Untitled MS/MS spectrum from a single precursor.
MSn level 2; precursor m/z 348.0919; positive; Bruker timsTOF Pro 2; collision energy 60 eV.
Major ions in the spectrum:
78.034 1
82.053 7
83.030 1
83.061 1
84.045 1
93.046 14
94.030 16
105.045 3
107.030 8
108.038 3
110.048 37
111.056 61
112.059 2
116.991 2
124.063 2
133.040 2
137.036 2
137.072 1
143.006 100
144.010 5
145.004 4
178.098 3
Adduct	[M+H]+
Formula	C17H15ClFN3O2
Groups	amide, nitrile, benzene ring, pyridine, aryl fluoride, aryl chloride
Smiles	N#CCCCOc1cccnc1NC(=O)Cc1c(F)cccc1Cl
Name	2-(2-chloro-6-fluorophenyl)-N-[3-(3-cyanopropoxy)pyridin-2-yl]acetamide
